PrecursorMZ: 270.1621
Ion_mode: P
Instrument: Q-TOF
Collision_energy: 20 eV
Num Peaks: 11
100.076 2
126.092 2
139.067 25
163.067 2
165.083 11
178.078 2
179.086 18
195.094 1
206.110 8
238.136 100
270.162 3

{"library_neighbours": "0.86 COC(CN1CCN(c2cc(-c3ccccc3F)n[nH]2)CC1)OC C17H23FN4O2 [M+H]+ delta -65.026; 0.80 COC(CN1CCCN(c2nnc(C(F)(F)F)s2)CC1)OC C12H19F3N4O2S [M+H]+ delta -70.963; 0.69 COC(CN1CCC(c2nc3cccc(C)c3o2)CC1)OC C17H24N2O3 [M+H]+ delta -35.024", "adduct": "[M+H]+", "formula": "C13H20FN3O2", "precursor_ion": "C13H21FN3O2+", "neutral_losses": "CH4O (methanol) to 238.136", "smiles": "COC(CN1CCN(c2ccc(F)cn2)CC1)OC", "name": "1-(2,2-dimethoxyethyl)-4-(5-fluoropyridin-2-yl)piperazine"}
